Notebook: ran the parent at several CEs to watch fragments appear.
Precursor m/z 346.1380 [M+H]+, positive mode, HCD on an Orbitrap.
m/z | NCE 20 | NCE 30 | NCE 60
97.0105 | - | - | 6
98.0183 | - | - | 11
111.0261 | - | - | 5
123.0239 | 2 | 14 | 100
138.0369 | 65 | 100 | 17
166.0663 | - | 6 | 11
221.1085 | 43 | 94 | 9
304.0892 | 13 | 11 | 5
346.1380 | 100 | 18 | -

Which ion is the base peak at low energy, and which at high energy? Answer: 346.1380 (C18H21FN3OS+) and 123.0239 (C7H4FO+), respectively.
Q: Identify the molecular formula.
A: C18H20FN3OS
Q: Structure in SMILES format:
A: c1cc(F)ccc1C(=O)N1CCN(Cc2nc(C3CC3)cs2)CC1
